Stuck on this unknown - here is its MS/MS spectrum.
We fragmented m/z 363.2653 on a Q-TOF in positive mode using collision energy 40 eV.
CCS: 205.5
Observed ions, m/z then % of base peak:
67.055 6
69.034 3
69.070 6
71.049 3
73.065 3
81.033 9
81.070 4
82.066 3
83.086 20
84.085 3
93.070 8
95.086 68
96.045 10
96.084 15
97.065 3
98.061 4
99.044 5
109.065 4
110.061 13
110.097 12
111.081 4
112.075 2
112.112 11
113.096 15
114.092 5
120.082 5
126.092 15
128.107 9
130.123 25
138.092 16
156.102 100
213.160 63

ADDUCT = [M+H]+
NEUTRAL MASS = 362.2569
FRAGMENTS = 213.160 C11H21N2O2+; 156.102 C8H14NO2+; 138.092 C8H12NO+; 130.123 C7H16NO+; 126.092 C7H12NO+; 113.096 C7H13O+; 95.086 C7H11+; 83.086 C6H11+
FORMULA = C21H34N2O3
SMILES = CC(COc1ccc(C(C)(C)C)cc1)NC(=O)N1CC(C)C(C)(CO)C1
NAME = N-[1-(4-tert-butylphenoxy)propan-2-yl]-3-(hydroxymethyl)-3,4-dimethylpyrrolidine-1-carboxamide
